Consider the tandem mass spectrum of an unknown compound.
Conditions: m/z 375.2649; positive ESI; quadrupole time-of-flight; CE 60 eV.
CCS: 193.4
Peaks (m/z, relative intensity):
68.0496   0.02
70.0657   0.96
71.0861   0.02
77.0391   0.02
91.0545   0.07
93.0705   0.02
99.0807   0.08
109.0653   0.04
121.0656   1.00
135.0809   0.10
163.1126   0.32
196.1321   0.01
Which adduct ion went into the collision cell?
[M+H]+
Neutral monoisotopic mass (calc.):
374.2569
Which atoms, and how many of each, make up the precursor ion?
C22H35N2O3+
Major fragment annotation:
163.1126 C11H15O+, 135.0809 C9H11O+, 121.0656 C8H9O+, 109.0653 C7H9O+, 99.0807 C6H11O+, 91.0545 C7H7+, 70.0657 C4H8N+
Peak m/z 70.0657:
C4H8N+
Single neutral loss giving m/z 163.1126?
C11H20N2O2
Characteristic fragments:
70.0657 = pyrrolinium (proline/pyrrolidine immonium)
What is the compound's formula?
C22H34N2O3
rdbe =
7
Structural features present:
amide, methoxy, benzene ring, pyrrolidine
Structure, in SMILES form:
COc1ccc(C(C)(C)CNC(=O)C2CCCN2C(=O)CC(C)(C)C)cc1
